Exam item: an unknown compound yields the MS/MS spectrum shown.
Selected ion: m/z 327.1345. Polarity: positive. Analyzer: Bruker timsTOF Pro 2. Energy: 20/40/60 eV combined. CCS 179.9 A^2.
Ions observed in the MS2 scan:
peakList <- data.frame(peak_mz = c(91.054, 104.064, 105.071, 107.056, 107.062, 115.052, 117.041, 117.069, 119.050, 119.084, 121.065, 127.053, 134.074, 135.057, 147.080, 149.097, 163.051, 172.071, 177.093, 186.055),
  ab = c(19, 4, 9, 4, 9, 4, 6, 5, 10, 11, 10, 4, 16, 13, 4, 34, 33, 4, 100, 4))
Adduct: [M+H]+
Formula: C18H18N2O4
Name: 5-{[(5-methoxy-2-methyl-2,3-dihydro-1-benzofuran-7-yl)methyl]amino}-2,3-dihydro-1,3-benzoxazol-2-one
Smiles: COc1cc(CNc2ccc3oc(=O)[nH]c3c2)c2c(c1)CC(C)O2
